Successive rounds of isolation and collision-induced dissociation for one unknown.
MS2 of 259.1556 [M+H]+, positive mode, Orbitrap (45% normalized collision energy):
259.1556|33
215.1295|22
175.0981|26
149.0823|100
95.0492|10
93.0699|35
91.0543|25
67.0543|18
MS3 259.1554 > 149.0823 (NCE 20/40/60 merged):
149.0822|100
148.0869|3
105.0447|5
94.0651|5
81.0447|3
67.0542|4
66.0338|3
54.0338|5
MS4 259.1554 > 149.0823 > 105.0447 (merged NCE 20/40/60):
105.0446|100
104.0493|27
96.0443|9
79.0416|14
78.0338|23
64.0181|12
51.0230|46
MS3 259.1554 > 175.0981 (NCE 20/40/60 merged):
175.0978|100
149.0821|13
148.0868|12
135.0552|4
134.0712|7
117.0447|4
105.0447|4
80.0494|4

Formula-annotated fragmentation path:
C14H19N4O+ -(C7H10O)-> C7H9N4+ -(CH4N2)-> C6H5N2+
C14H19N4O+ -(C5H8O)-> C9H11N4+
Q: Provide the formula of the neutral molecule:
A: C14H18N4O
Q: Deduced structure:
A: Cc1nnc(N2C3CCC2CC(O)C3)c(C#N)c1C
Q: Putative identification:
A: 3-{3-hydroxy-8-azabicyclo[3.2.1]octan-8-yl}-5,6-dimethylpyridazine-4-carbonitrile
